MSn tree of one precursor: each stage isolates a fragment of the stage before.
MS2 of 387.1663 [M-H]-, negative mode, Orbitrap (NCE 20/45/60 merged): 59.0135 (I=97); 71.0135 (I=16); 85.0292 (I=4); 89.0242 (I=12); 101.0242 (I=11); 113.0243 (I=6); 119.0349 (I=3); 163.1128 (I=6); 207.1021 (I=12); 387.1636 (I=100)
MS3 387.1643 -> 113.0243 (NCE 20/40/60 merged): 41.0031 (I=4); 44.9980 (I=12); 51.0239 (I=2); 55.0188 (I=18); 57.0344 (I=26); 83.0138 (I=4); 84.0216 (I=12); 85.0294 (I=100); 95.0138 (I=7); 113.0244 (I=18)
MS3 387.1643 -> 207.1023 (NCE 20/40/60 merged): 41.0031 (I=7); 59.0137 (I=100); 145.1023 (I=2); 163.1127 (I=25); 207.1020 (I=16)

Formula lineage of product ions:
C18H27O9- -(C13H22O6)-> C5H5O3-
C18H27O9- -(C6H12O6)-> C12H15O3-
Candidate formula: C18H28O9. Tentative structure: O=C(O)CC1CCC(=O)C1CC=CCCOC1OC(CO)C(O)C(O)C1O. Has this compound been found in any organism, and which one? Solanum tuberosum, Origanum vulgare, among others.
